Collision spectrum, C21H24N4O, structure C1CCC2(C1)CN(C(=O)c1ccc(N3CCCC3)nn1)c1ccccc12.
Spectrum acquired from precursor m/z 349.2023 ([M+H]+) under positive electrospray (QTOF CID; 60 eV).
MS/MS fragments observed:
77.039 : 0.28; 78.035 : 0.25; 81.045 : 0.10; 91.055 : 0.21; 92.050 : 0.14; 94.065 : 0.10; 104.050 : 0.17; 120.081 : 1.00; 131.061 : 0.21; 148.077 : 0.44; 176.083 : 0.17
CCS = 191.0
